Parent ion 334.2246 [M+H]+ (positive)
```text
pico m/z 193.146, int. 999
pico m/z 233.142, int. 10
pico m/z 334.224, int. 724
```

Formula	C17H27N5O2
Fragments	193.146 C10H17N4+
Groups	amide, piperidine
Smiles	CC(C)(C)C(=O)NCC(=O)N1CCCC(c2nnc3n2CCC3)C1
Instrument	Bruker timsTOF Pro 2
Collision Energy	20 eV
Ccs	178.6
